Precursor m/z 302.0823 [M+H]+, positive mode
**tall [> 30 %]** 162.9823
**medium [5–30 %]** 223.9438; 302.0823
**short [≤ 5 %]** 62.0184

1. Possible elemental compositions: C13H17Cl2N3O (+0.5 ppm), C8H14ClF2N5O3 (-1.0 ppm), C11H22Cl2NO2P (-5.0 ppm); 27 CHNOPSFCl formulas within 5 ppm
2. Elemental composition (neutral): C13H17Cl2N3O
3. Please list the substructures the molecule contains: urea, pyridine, aryl chloride
4. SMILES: C1CCCC(NC(=O)Nc2cc(Cl)nc(Cl)c2)CC1
5. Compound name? N-cycloheptyl-N'-(2,6-dichloro-4-pyridinyl)urea
6. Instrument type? Orbitrap ID-X
7. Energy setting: NCE 20
